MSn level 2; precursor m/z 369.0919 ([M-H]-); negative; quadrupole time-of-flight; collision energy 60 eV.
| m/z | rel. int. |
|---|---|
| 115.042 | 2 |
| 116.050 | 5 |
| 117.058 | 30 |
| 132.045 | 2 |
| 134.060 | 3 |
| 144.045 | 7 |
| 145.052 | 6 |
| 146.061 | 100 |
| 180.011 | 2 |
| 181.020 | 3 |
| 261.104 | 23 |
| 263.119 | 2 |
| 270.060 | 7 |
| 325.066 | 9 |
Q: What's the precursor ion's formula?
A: C19H17N2O4S-
Q: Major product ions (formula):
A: 325.066 C17H13N2O3S-; 270.060 C15H12NO2S-; 146.061 C9H8NO-; 144.045 C9H6NO-; 116.050 C8H6N-
Q: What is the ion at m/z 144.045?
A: C9H6NO-
Q: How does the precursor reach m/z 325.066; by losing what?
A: C2H4O
Q: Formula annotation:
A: C19H18N2O4S
Q: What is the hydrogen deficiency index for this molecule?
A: 12
Q: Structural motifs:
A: amide, aniline nitrogen, sulfonamide, benzene ring, furan
Q: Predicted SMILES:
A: CC(=O)N1CCc2ccc(S(=O)(=O)Nc3ccc4occ(C)c4c3)cc21
